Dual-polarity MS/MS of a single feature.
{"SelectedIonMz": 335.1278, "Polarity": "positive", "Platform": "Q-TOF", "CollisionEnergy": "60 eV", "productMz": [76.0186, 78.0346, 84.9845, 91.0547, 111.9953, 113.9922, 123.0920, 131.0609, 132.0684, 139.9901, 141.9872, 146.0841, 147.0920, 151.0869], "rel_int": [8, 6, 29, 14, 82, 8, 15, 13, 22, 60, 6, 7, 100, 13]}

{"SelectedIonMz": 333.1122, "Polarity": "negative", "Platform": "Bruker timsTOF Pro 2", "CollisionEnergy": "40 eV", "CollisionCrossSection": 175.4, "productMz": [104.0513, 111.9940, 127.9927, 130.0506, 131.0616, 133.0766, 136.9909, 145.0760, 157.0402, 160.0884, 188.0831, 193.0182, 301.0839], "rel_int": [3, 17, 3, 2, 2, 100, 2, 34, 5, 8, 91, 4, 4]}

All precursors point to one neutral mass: 334.1205 from 335.1278 as [M+H]+, 334.1195 from 333.1122 as [M-H]-.
Formula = C16H19ClN4O2
Fragments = from the [M+H]+ precursor, 147.0920 C9H11N2+, 139.9901 C6H3ClNO+, 132.0684 C8H8N2+, 123.0920 C7H11N2+, 111.9953 C5H3ClN+
Smiles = COC1CC(c2nc(C)c(C)[nH]2)N(C(=O)c2ccncc2Cl)C1
